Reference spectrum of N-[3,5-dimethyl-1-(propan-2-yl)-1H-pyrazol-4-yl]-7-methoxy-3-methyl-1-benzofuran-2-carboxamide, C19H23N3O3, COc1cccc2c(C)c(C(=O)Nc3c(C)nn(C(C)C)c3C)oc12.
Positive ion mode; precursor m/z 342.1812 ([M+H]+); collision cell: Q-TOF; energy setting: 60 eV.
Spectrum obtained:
m/z;RelativeIntensity (%)
77.039;18
90.047;13
91.055;21
95.061;25
103.055;59
105.071;15
110.072;18
118.042;34
119.049;21
133.066;74
138.067;14
148.053;28
174.032;26
175.039;66
189.055;100
CCS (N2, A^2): 192.9
